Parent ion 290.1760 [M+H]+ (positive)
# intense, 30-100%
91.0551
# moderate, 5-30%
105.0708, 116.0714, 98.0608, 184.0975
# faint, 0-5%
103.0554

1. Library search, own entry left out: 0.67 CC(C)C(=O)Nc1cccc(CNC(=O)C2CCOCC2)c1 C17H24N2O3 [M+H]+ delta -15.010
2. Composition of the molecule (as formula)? C17H23NO3
3. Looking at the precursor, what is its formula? C17H24NO3+
4. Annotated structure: CC(C)C(Cc1ccccc1)C(=O)N1CCC(C(=O)O)C1
5. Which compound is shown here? 1-(2-benzyl-3-methylbutanoyl)pyrrolidine-3-carboxylic acid
6. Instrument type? Bruker timsTOF Pro 2
7. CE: 40 eV
8. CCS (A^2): 164.5
